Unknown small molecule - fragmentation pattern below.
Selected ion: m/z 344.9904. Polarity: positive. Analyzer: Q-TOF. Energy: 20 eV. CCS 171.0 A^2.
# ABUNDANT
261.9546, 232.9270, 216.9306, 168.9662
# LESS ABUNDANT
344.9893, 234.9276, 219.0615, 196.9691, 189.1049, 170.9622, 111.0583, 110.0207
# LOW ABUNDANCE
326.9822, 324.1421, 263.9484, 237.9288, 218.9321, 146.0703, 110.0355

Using [M+H]+, the arithmetic 344.9904 - 1.0073 gives 343.9831 Da for M.
The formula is C12H13BrN2O3S (+0.3 ppm, RDBE 7).
Explained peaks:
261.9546 C8H9BrNO2S+, loss of C4H5NO
232.9270 C7H6BrO2S+, loss of C5H8N2O
219.0615 C11H11N2OS+, loss of CH3BrO2
168.9662 C7H6Br+, loss of C5H8N2O3S
Substructures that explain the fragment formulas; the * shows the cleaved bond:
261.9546 *CNS(=O)(=O)c1ccc(Br)cc1C
232.9270 *S(=O)(=O)c1ccc(Br)cc1C
168.9662 *c1ccc(Br)cc1C
These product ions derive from C#CCNC(=O)CNS(=O)(=O)c1ccc(Br)cc1C, molecular formula C12H13BrN2O3S.
